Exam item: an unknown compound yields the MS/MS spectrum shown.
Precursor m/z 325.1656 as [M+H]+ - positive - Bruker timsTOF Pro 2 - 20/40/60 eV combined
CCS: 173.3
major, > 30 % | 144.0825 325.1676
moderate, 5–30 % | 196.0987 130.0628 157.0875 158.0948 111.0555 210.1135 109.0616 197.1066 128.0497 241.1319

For [M+H]+ the neutral molecule weighs 325.1656 - 1.0073 = 324.1583.
31 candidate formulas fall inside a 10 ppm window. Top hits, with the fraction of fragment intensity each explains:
C18H20N4O2 -0.9 ppm, 96%
C15H21FN4O3 -4.5 ppm, 92%
C16H25N2O3P -6.0 ppm, 92%
C10H21FN6O5 +8.0 ppm, 96%
C12H22F2N4O4 -8.0 ppm, 91%
Fragment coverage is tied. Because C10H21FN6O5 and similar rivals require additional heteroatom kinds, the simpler C18H20N4O2 is chosen (-0.9 ppm; RDBE 11).
Given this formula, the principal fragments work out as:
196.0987 C13H12N2+, loss of C5H9N2O2
158.0948 C11H12N+, loss of C7H9N3O2
157.0875 C11H11N+, loss of C7H10N3O2
144.0825 C10H10N+, loss of C8H11N3O2
111.0555 C5H7N2O+, loss of C13H14N2O
Fragmentation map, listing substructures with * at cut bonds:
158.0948 *Cc1cc(C)nc2ccccc12
157.0875 *Cc1cc(C)nc2ccccc12
144.0825 *c1cc(C)nc2ccccc12
111.0555 *CC(*)c1nc(C)no1
Everything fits N1(Cc2cc(C)nc3ccccc23)CC(O)CC1c1nc(C)no1, a C18H20N4O2 molecule.
